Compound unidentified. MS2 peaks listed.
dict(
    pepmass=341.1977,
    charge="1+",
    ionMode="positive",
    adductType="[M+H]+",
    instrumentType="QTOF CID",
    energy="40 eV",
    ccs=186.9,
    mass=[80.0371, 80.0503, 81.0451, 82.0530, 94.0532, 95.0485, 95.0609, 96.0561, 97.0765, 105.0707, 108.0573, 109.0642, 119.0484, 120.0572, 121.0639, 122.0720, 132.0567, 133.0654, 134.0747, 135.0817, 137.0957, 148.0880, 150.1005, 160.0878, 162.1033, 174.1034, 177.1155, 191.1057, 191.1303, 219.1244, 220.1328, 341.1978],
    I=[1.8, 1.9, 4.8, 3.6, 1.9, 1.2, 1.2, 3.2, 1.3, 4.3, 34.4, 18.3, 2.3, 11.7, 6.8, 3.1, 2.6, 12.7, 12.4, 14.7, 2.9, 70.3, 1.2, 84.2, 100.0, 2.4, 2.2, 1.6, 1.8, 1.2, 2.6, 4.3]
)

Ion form [M+H]+; neutral M computed as 341.1977 - 1.0073 = 340.1904.
Of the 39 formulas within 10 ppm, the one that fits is C19H24N4O2 (+1.5 ppm, RDBE 10).
Candidate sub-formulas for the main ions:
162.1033 C9H12N3+, loss of C10H13NO2
160.0878 C9H10N3+, loss of C10H15NO2
148.0880 C8H10N3+, loss of C11H15NO2
135.0817 C9H11O+, loss of C10H14N4O
134.0747 C9H10O+, loss of C10H15N4O
133.0654 C9H9O+, loss of C10H16N4O
120.0572 C6H6N3+, loss of C13H19NO2
109.0642 C7H9O+, loss of C12H16N4O
108.0573 C5H6N3+, loss of C14H19NO2
Compound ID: 2-(2,6-dimethylphenoxy)-N-{[1-(pyridazin-3-yl)pyrrolidin-2-yl]methyl}acetamide; molecular formula C19H24N4O2; SMILES Cc1cccc(C)c1OCC(=O)NCC1CCCN1c1cccnn1
